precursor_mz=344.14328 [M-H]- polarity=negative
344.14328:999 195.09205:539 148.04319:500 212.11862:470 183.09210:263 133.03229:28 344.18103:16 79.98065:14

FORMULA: C18H23N3O2S
RDBE: 9
SMILES: c1(-c2ccccc2)cnc(C2CCCN2S(=O)(=O)CCC2CC2)[nH]1
INSTRUMENT: Orbitrap ID-X
COLLISION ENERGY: 20% (normalized)
